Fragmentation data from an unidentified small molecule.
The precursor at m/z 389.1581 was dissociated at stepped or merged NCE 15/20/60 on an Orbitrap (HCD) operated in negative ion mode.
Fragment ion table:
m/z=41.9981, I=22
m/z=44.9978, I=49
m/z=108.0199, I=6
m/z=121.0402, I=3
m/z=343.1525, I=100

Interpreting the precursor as [M+HCOO]- gives M = 389.1581 - 44.9982, i.e. 344.1599 Da.
Only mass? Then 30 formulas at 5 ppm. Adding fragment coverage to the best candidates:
C16H20N6O3 +0.6 ppm, 100%
C14H22F2N6S +1.2 ppm, 100%
C13H21FN6O4 -2.7 ppm, 100%
C11H21ClN10O +3.1 ppm, 100%
C10H21N10O2P +3.6 ppm, 100%
Equal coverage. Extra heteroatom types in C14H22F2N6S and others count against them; C16H20N6O3 stands (+0.6 ppm, RDBE 10).
Going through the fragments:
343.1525 C16H19N6O3-, loss of formic acid from the adduct (CH2O2)
108.0199 C4H2N3O-, loss of C13H19N3O4
41.9981 CNO-, loss of C16H21N5O4; cyanate
Fragmentation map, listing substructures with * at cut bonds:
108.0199 *C(=O)Nc1cnn(*)c1
What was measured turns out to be NC(=O)c1ccc(C(=O)Nc2cnn(CCN3CCOCC3)c2)nc1, i.e. C16H20N6O3.
